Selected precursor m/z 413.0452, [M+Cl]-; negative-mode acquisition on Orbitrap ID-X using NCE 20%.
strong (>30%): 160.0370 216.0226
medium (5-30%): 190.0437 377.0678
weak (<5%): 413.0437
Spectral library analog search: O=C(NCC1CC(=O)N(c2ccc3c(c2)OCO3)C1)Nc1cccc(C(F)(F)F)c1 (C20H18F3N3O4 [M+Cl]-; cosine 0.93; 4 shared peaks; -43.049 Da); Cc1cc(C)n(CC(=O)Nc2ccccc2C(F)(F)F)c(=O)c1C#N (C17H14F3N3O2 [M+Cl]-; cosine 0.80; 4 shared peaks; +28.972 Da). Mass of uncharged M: 378.0762. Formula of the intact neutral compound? C17H13F3N4OS. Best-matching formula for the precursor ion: C17H13ClF3N4OS-. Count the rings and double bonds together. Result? 12. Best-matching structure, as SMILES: O=C(NCc1nccnc1-c1ccsc1)Nc1ccc(C(F)(F)F)cc1.
